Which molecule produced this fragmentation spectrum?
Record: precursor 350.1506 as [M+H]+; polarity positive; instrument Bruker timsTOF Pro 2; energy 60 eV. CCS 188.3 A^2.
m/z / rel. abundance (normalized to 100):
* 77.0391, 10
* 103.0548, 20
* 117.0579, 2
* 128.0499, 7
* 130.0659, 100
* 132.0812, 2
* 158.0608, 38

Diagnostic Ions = 77.0391 = phenyl
Formula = C20H19N3O3
Groups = amide, carbamate, benzene ring, indole
Smiles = Cn1ccc2c(C(=O)Nc3ccc(CN4CCOC4=O)cc3)cccc21
